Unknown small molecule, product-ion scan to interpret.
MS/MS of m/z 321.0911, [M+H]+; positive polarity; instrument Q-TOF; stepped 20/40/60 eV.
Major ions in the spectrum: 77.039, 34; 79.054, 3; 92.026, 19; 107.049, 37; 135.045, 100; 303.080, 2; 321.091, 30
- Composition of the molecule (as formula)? C15H16N2O4S
- Write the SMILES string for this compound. CCc1nc(NC(=O)c2cccc(OC)c2)sc1C(=O)OC
- What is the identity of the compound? methyl 4-ethyl-2-(3-methoxybenzamido)-1,3-thiazole-5-carboxylate
